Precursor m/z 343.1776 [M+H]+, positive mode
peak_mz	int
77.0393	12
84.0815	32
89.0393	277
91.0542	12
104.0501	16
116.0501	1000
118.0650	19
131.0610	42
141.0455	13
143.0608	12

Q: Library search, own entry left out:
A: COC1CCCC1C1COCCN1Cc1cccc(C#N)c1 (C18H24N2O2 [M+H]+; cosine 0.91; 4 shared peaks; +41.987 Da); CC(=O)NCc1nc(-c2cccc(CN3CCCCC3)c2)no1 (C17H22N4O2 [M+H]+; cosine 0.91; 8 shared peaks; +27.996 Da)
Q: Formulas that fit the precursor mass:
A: C11H28ClN6O2P (+1.0 ppm), C16H27N2O4P (-1.5 ppm), C18H22N4O3 (+3.3 ppm), C16H19FN8 (-3.9 ppm); 47 CHNOPSFCl formulas within 10 ppm
Q: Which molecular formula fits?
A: C18H22N4O3
Q: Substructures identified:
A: tertiary amine; carbamate; benzene ring; piperidine
Q: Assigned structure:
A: O=C1OCCN1Cc1nc(-c2cccc(CN3CCCCC3)c2)no1
Q: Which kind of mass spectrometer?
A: Bruker timsTOF Pro 2
Q: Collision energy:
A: 60 eV
Q: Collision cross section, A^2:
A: 182.0
